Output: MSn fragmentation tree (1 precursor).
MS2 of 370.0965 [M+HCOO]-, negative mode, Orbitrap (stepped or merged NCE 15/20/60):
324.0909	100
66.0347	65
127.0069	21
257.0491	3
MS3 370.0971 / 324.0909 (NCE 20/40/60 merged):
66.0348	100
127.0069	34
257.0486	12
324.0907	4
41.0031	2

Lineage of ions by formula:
C19H17ClN3O3-, minus CH2O2 gives C18H15ClN3O-
Q: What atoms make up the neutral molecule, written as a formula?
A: C18H16ClN3O
Q: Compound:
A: EiM08-39230
Q: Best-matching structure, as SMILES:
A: C(CC(=O)Nc1ccc(Cl)nc1)(c1ccccc1)n1cccc1
